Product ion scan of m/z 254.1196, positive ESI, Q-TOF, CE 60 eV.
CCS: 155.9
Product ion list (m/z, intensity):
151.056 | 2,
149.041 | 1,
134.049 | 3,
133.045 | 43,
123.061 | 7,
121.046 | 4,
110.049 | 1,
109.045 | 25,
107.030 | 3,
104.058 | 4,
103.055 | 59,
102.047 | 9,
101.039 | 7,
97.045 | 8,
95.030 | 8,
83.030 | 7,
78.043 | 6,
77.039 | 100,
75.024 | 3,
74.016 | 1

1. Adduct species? [M+H]+
2. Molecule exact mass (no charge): 253.1114
3. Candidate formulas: C10H17F2NO4 (-1.0 ppm), C13H16FNO3 (+3.6 ppm), C7H17FN5O2P (+7.6 ppm); 15 CHNOPSFCl formulas within 10 ppm
4. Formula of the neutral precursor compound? C13H16FNO3
5. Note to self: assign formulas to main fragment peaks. 133.045 C9H6F+, 109.045 C7H6F+, 103.055 C8H7+, 102.047 C8H6+, 95.030 C6H4F+
6. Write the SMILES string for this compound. CCc1ccc(F)cc1C(=O)NC(C)CC(=O)O
